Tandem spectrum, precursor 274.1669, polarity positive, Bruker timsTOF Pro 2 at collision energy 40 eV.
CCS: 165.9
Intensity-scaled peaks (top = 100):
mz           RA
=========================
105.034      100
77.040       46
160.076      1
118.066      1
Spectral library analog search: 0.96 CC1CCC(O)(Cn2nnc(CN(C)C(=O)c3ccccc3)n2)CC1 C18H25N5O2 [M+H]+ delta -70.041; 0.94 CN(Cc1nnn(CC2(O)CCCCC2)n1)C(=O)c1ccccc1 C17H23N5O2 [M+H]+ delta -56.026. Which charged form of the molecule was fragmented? [M+H]+. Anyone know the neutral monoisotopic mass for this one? 273.1590. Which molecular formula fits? C14H19N5O. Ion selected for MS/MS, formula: C14H20N5O+. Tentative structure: CC(C)Cn1nnc(CN(C)C(=O)c2ccccc2)n1.
